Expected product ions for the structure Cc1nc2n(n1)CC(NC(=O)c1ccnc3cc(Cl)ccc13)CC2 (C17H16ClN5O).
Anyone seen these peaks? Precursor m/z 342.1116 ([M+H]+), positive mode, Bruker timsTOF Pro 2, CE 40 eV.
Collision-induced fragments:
80.0504 4 C5H6N+
97.0632 4
110.0715 4 C5H8N3+
124.0881 4 C6H10N3+
134.0719 6 C7H8N3+
136.0874 72 C7H10N3+
149.0717 100
154.0986 15
162.0113 80 C9H5ClN+
179.0930 4 C8H11N4O+
190.0062 47 C10H5ClNO+
342.1140 5 C17H17ClN5O+
Ion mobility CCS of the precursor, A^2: 184.5
